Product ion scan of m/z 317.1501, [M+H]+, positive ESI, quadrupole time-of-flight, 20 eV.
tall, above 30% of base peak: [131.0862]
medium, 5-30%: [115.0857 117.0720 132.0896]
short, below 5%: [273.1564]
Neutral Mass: 316.1423
Candidate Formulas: C17H20N2O4 (+1.6 ppm), C20H19F3 (-3.4 ppm), C15H25FN2S2 (-4.7 ppm), C12H20F4N2O3 (+5.8 ppm), C13H26ClFO5 (-7.8 ppm); 46 CHNOPSFCl formulas within 10 ppm
Formula: C17H20N2O4
Fragments: 131.0862 C10H11+; 117.0720 C9H9+; 115.0857 C5H11N2O+
Groups: carboxylic acid; amide; benzene ring; piperazine
Smiles: O=C(O)C(=O)N1CCN(C(=O)C2(c3ccccc3)CCC2)CC1
